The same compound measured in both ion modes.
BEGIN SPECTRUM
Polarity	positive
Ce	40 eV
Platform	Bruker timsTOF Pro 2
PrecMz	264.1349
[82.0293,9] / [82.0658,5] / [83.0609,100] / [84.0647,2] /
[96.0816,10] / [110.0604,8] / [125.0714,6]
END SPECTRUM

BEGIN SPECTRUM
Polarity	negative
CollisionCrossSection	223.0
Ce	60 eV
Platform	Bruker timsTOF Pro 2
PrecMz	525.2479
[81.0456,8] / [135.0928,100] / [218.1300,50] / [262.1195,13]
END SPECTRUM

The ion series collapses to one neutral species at 263.1276 from 264.1349 as [M+H]+; 263.1276 from 525.2479 as [2M-H]-.
FORMULA	C13H17N3O3
FRAGMENTS	from the [2M-H]- precursor, 262.1195 C13H16N3O3-; 218.1300 C12H16N3O-; 135.0928 C8H11N2-; 81.0456 C4H5N2-
SMILES	C1CC1N1C(=O)CCC(C(=O)O)C1c1cncn1C
NAME	rac-(2R,3R)-1-cyclopropyl-2-(1-methyl-1H-imidazol-5-yl)-6-oxopiperidine-3-carboxylic acid
